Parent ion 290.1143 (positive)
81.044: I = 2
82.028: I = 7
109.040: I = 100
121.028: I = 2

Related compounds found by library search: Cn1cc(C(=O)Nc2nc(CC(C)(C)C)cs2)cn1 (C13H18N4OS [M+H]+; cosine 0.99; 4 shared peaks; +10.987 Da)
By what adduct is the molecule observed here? [M+H]+
Formula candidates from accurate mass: C9H18F3N3O2S (-0.5 ppm), C14H15N3O4 (+2.7 ppm), C11H19ClF3NO2 (+4.8 ppm), C8H16N7O3P (+6.2 ppm); 33 CHNOPSFCl formulas within 10 ppm
What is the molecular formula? C14H15N3O4
Precursor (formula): C14H16N3O4+
Annotate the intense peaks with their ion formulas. 109.040 C5H5N2O+
Q: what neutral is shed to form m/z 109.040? C9H11NO3
Any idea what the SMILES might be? Cn1cc(C(=O)NCCOc2ccc(C(=O)O)cc2)cn1
Instrument: Bruker timsTOF Pro 2
Which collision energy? 60 eV
CCS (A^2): 172.1
